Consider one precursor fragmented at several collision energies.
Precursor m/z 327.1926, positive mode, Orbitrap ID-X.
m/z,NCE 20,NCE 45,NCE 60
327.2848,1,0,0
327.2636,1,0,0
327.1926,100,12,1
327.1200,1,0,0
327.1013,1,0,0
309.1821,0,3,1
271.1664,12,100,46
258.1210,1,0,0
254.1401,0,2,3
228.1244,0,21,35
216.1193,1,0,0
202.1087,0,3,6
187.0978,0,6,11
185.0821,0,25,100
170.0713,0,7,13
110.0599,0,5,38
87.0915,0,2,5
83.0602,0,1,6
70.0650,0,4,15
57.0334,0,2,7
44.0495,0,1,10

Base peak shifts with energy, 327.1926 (C17H23N6O+) first, then 185.0821 (C10H9N4+) at the top of the ramp.
Precursor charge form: [M+H]+. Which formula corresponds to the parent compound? C17H22N6O. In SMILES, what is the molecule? CCC(=O)N1CCN(c2ccc(Nc3cccc(C)n3)nn2)CC1.
